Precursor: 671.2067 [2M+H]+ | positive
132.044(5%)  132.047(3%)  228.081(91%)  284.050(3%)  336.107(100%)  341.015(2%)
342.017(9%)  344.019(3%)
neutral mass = 335.0991
formula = C17H18FNO3S
smiles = CC(C)S(=O)(=O)Cc1cccc(NC(=O)c2cccc(F)c2)c1
instrument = Bruker timsTOF Pro 2
collision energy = 20/40/60 eV combined
ccs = 234.9
